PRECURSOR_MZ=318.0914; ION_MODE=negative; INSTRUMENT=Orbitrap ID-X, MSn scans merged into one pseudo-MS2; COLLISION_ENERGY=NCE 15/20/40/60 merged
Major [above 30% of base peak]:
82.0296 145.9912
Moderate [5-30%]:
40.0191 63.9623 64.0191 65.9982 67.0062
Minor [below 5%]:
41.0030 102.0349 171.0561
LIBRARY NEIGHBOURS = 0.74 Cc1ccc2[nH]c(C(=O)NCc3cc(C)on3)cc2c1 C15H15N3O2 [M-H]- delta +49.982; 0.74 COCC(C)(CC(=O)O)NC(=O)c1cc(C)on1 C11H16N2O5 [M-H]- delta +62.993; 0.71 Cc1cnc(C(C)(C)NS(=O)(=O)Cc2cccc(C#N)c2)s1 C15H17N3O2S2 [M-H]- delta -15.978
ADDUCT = [M-H]-
FORMULA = C15H17N3O3S
PRECURSOR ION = C15H16N3O3S-
SMILES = CCCN(Cc1ccc(C#N)cc1)S(=O)(=O)Cc1ccno1
